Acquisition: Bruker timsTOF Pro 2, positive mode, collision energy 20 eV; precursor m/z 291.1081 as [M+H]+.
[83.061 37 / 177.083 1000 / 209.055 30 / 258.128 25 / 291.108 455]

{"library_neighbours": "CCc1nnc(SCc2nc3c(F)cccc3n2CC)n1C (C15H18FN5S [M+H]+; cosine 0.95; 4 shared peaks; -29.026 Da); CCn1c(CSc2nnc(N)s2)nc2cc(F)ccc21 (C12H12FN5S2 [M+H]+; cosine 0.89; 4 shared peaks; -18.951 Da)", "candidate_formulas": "C11H22ClF2O2P (-2.0 ppm), C14H15FN4S (+2.3 ppm), C10H20F2O5S (+3.0 ppm), C12H17F2N2O2P (+4.3 ppm), C7H19ClN4O6 (+5.2 ppm); 36 CHNOPSFCl formulas within 10 ppm", "formula": "C14H15FN4S", "rdbe": "9", "smiles": "c1ccc2c(nc(CSc3nccn3C)n2CC)c1F"}
